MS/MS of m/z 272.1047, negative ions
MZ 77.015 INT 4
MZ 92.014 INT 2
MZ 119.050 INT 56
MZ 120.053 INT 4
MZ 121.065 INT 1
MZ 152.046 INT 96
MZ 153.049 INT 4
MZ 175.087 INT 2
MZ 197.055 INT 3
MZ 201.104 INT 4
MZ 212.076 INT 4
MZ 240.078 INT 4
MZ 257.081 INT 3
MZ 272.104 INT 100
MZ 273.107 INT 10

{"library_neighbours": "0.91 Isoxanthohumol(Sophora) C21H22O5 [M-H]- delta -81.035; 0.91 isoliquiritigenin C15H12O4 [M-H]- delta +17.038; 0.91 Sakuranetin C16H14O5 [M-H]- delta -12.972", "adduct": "[M-H]-", "formula": "C14H15N3O3", "fragments": "257.081 C13H11N3O3-; 240.078 C13H10N3O2-; 152.046 C6H6N3O2-; 119.050 C8H7O-; 77.015 C4HN2-", "neutral_losses": "CH3 (a methyl radical) to 257.081, CH4O (methanol) to 240.078", "rdbe": "9", "smiles": "COC(=O)c1ccc(NC(C)c2cccc(O)c2)nn1", "instrument": "Bruker timsTOF Pro 2", "collision_energy": "20 eV", "ccs": "173.3"}
